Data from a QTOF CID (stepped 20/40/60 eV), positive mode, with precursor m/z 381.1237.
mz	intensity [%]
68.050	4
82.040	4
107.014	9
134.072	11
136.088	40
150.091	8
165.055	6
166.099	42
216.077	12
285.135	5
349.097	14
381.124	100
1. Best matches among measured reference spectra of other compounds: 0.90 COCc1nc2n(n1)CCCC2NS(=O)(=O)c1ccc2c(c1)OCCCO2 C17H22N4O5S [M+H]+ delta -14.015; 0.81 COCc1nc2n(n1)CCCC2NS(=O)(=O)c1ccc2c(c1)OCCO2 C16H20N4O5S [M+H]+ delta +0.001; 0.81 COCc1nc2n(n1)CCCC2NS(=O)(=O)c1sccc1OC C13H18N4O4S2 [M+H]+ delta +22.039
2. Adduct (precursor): [M+H]+
3. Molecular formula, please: C16H20N4O5S
4. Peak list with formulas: 349.097 C15H17N4O4S+, 166.099 C8H12N3O+, 136.088 C7H10N3+, 134.072 C7H8N3+, 107.014 C6H3O2+
5. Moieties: methoxy; sulfonamide; benzene ring
6. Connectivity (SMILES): c12c(cccc1S(=O)(=O)NC1CCCn3nc(COC)nc31)OCCO2
